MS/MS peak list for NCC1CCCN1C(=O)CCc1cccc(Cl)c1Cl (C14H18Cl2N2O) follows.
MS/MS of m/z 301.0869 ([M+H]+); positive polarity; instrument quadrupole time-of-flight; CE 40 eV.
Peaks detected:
84.081  97; 101.108  3; 102.047  7; 137.016  30; 158.977  18; 172.992  100; 218.014  4; 284.062  31
CCS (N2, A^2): 159.7
